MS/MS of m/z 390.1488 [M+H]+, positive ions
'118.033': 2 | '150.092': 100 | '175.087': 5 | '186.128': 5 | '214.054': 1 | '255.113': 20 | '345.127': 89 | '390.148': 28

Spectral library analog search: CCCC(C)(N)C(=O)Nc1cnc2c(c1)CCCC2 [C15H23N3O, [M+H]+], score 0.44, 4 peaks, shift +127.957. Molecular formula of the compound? C19H23N3O4S. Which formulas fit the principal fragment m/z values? 345.127 C18H21N2O3S+, 255.113 C15H15N2O2+, 186.128 C13H16N+, 175.087 C10H11N2O+, 150.092 C9H12NO+. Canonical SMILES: c1ccc2c(c1)CC(C(N)=O)N(Cc1ccc(S(=O)(=O)N3CCCC3)o1)C2. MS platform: Bruker timsTOF Pro 2. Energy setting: 20 eV. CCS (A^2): 189.2.
